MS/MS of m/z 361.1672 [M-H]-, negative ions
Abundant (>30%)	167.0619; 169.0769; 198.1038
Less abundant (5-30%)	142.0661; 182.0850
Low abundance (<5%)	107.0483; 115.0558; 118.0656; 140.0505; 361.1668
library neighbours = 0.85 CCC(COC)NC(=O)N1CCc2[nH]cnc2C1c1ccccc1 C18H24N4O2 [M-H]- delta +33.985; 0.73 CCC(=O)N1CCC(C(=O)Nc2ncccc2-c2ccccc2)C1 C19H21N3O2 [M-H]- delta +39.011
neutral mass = 362.1743
candidate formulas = C21H22N4O2 (+0.6 ppm), C19H21F3N4 (+7.3 ppm), C9H28FN8O2PS (-9.1 ppm), C9H28ClN8O3P (+9.5 ppm); 65 CHNOPSFCl formulas within 10 ppm
formula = C21H22N4O2
precursor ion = C21H21N4O2-
rdbe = 13
smiles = CCOc1ccc(NC(=O)N2CCc3[nH]cnc3C2c2ccccc2)cc1
instrument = Bruker timsTOF Pro 2
collision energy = stepped 20/40/60 eV
ccs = 198.3
